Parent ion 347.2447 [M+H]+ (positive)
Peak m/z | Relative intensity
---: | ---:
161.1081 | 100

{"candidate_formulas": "C12H30N10S (-0.4 ppm), C19H30N4O2 (+1.6 ppm), C16H34N4O2S (-8.2 ppm), C15H26N10 (+9.3 ppm), C16H31F5N2 (-9.6 ppm); 17 CHNOPSFCl formulas within 10 ppm", "formula": "C19H30N4O2", "precursor_ion": "C19H31N4O2+", "fragments": "161.1081 C10H13N2+", "smiles": "CN(C)C(=O)CC1(O)CCCN(Cc2ccc(N3CCCC3)nc2)C1", "instrument": "Bruker timsTOF Pro 2", "collision_energy": "20 eV", "ccs": "190.3"}
